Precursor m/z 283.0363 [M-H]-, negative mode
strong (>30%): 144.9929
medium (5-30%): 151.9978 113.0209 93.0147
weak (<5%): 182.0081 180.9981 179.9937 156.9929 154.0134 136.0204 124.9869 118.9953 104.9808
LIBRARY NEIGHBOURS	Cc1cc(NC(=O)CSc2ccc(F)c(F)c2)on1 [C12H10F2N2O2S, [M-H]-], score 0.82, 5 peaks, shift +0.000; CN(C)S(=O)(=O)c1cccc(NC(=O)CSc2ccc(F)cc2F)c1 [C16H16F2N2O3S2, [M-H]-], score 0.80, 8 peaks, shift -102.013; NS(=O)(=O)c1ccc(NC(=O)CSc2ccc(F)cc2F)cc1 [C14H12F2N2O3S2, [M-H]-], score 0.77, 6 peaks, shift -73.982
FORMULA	C12H10F2N2O2S
FRAGMENTS	144.9929 C6H3F2S-; 113.0209 C6H3F2-; 93.0147 C6H2F-
NAME	2-[(2,4-difluorophenyl)sulfanyl]-N-(3-methyl-1,2-oxazol-5-yl)acetamide
SMILES	Cc1cc(NC(=O)CSc2ccc(F)cc2F)on1
INSTRUMENT	Bruker timsTOF Pro 2
COLLISION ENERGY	40 eV
CCS	160.9
